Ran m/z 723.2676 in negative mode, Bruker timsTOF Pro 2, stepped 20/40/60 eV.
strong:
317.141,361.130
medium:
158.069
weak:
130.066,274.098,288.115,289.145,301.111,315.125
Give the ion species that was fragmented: [2M-H]-. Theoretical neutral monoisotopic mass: 362.1379. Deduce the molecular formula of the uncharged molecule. C20H18N4O3. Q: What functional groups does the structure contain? carboxylic acid; amide; benzene ring. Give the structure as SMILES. Cc1cc(-n2cncn2)ccc1C(=O)N1Cc2ccccc2CC1C(=O)O. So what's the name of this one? 2-[2-methyl-4-(1H-1,2,4-triazol-1-yl)benzoyl]-1,2,3,4-tetrahydroisoquinoline-3-carboxylic acid.
